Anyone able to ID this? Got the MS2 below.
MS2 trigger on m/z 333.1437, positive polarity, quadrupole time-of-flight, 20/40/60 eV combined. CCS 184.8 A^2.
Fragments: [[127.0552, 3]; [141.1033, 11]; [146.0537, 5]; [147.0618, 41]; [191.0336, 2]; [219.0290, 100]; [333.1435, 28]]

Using [M+H]+, the arithmetic 333.1437 - 1.0073 gives 332.1364 Da for M.
Of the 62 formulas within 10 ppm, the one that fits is C18H21FN2OS (+1.7 ppm, RDBE 9).
Fragment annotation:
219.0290 C12H8FOS+, loss of C6H14N2
141.1033 C7H13N2O+, loss of C11H9FS
Structural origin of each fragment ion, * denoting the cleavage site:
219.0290 *C(=O)c1cc(C)c(-c2ccc(F)cc2)s1
141.1033 *C(=O)N1CCC(CNC)C1
Output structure c1cc(-c2sc(C(=O)N3CCC(CNC)C3)cc2C)ccc1F, formula C18H21FN2OS.
